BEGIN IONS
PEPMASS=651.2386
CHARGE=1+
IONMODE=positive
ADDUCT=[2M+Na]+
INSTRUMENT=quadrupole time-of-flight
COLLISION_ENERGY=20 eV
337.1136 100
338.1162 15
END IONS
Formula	C15H17F3N2O2
Precursor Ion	C30H34F6N4NaO4+
